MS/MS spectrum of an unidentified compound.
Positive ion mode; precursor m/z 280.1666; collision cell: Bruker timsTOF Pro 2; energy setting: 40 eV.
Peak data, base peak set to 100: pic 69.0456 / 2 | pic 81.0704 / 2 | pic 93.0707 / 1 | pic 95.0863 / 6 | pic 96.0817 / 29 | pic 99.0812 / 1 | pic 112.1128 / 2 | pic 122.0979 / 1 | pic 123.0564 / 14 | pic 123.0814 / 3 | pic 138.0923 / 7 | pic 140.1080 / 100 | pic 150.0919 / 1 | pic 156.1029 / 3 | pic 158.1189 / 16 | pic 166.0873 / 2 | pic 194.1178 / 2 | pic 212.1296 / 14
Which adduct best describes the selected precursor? [M+H]+
Proposed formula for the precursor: C14H22N3O3+
Determine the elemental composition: C14H21N3O3
RDBE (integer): 6
Compound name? 2-{1-[3-(1H-pyrazol-1-yl)propanoyl]azepan-4-yl}acetic acid
Please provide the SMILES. O=C(O)CC1CCCN(C(=O)CCn2cccn2)CC1
